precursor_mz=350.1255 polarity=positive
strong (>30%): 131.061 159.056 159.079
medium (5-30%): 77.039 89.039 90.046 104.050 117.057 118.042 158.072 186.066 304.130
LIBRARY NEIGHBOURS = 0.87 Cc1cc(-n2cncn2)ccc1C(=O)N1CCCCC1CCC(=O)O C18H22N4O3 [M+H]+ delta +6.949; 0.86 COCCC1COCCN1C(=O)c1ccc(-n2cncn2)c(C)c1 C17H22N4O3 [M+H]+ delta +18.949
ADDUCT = [M+H]+
CANDIDATE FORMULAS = C12H20ClF4N3O2 (+0.6 ppm), C18H15N5O3 (+2.1 ppm), C11H23F3N3O2PS (-5.3 ppm), C9H22F2N5O3PS (+9.5 ppm); 77 CHNOPSFCl formulas within 10 ppm
FORMULA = C18H15N5O3
FRAGMENTS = 186.066 C10H8N3O+, 159.056 C9H7N2O+, 158.072 C9H8N3+, 131.061 C8H7N2+, 117.057 C8H7N+, 104.050 C7H6N+, 90.046 C7H6+, 89.039 C7H5+
RDBE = 14
SMILES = c12ccc([N+](=O)[O-])cc1CCN2C(=O)c1ccc(-n2cncn2)c(C)c1
INSTRUMENT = Bruker timsTOF Pro 2
COLLISION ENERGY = 60 eV
CCS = 197.7
